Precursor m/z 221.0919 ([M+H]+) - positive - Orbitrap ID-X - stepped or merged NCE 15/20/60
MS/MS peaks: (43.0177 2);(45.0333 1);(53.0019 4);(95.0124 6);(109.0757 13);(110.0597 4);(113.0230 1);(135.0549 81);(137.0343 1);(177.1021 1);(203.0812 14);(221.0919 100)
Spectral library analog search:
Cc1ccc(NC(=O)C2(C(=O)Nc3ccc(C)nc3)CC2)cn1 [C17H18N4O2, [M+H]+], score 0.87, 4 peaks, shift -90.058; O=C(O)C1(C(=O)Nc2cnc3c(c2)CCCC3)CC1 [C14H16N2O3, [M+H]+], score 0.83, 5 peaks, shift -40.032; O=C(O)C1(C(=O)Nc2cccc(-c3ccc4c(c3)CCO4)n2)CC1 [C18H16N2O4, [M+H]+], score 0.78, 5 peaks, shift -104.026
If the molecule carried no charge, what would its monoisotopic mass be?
220.0848
Molecular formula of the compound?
C11H12N2O3
Write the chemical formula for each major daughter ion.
203.0812 C11H11N2O2+; 135.0549 C7H7N2O+; 109.0757 C6H9N2+; 95.0124 C5H3O2+; 53.0019 C3HO+
List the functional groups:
carboxylic acid, amide, pyridine
Predicted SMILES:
n1ccc(NC(=O)C2(C(=O)O)CC2)cc1C
